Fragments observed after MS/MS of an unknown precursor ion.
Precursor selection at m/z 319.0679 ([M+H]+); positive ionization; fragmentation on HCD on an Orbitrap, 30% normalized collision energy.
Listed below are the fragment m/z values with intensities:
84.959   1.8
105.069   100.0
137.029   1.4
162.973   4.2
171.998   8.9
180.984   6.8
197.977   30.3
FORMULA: C16H15ClN2OS
RDBE: 10
NAME: GNF-Pf-3298
SMILES: Cc1ccc(CNC(=O)c2cc3sc(Cl)cc3n2C)cc1
